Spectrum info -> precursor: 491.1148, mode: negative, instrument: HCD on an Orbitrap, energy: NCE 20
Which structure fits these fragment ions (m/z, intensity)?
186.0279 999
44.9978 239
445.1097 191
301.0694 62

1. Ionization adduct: [M+HCOO]-
2. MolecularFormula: C22H15F5N4O
3. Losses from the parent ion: CH2O2 (formic acid from the adduct) to 445.1097
4. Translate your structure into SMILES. O=C(NCc1ccc(F)cc1F)c1ccc(Cn2c(C(F)(F)F)nc3cccnc32)cc1
5. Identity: N-[(2,4-DIFLUOROPHENYL)METHYL]-4-{[2-(TRIFLUOROMETHYL)-3H-IMIDAZO[4,5-B]PYRIDIN-3-YL]METHYL}BENZAMIDE
